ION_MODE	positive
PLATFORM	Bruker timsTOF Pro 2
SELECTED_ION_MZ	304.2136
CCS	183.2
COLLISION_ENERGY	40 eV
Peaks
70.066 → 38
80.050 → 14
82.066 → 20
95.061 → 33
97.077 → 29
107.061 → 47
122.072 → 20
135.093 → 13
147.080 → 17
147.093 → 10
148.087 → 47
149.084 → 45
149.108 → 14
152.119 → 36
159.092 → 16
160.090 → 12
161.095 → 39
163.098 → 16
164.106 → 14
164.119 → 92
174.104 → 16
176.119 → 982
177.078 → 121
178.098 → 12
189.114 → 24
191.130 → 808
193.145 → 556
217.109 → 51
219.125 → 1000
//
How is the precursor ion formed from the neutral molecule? [M+H]+. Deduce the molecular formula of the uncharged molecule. C16H25N5O. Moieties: aniline nitrogen; urea; pyrrolidine; pyrimidine. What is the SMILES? Cc1cc(CNC(=O)NC2CC2(C)C)nc(N2CCCC2)n1.
